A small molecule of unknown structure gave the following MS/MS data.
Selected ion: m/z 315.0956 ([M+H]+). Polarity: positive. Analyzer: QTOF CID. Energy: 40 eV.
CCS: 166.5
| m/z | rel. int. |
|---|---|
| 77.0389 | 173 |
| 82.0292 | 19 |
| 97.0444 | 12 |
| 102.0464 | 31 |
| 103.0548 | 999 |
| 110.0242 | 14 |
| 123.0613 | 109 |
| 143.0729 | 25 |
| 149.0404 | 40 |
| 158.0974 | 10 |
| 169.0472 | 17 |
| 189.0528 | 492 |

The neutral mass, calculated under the [M+H]+ assumption, is 315.0956 - 1.0073 = 314.0883 Da.
Tolerance 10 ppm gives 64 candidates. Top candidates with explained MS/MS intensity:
C9H11FN8O4 -1.3 ppm, 100%
C14H13F3N2O3 +1.6 ppm, 100%
C8H14F3N6O2P +4.9 ppm, 100%
C17H12F2N2O2 +5.2 ppm, 100%
C14H16F2N2O2S -5.5 ppm, 100%
Peak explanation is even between C14H13F3N2O3 and C9H11FN8O4. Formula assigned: C14H13F3N2O3 (+1.6 ppm, RDBE 8).
Assign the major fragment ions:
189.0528 C9H8F3O+, loss of C5H6N2O2
103.0548 C8H7+, loss of C6H7F3N2O3
102.0464 C8H6+, loss of C6H8F3N2O3
77.0389 C6H5+, loss of C8H9F3N2O3; phenyl
Fragment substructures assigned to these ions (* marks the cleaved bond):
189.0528 *CCc1ccc(OC(F)(F)F)cc1
103.0548 *CCc1ccc(*)cc1
102.0464 *CCc1ccc(*)cc1
77.0389 *c1ccc(*)cc1
Verdict: Cc1cc(C(=O)NCCc2ccc(OC(F)(F)F)cc2)on1 (formula C14H13F3N2O3).
